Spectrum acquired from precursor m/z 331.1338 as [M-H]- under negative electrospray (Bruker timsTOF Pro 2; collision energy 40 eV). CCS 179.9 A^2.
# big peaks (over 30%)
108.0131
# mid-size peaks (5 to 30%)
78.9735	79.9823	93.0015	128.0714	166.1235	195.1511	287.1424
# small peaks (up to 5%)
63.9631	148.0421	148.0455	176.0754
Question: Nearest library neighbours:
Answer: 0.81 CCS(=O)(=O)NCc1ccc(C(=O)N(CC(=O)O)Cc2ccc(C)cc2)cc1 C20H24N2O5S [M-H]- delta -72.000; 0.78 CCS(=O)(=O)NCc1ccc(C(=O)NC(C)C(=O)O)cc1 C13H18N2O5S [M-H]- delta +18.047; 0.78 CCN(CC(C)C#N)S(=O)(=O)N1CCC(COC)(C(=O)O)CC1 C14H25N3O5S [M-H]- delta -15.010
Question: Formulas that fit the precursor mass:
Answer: C14H24N2O5S (+1.5 ppm), C9H19F3N6O4 (-2.7 ppm), C15H26ClN2O2P (-2.9 ppm), C10H23F2N4O4P (-4.3 ppm), C9H22F2N6O3S (-9.5 ppm); 56 CHNOPSFCl formulas within 10 ppm
Question: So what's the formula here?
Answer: C14H24N2O5S
Question: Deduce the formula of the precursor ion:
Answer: C14H23N2O5S-
Question: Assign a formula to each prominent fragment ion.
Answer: 195.1511 C11H19N2O-; 128.0714 C6H10NO2-; 108.0131 C2H6NO2S-; 93.0015 C2H5O2S-; 79.9823 H2NO2S-
Question: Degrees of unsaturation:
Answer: 4
Question: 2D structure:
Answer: CCS(=O)(=O)N1CCC(C(=O)N2CCCC(C(=O)O)C2)CC1
